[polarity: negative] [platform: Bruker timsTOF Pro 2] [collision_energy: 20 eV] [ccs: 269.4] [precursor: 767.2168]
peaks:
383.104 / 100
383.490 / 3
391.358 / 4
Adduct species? [2M-H]-. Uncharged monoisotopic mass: 384.1110. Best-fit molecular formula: C23H16N2O4.
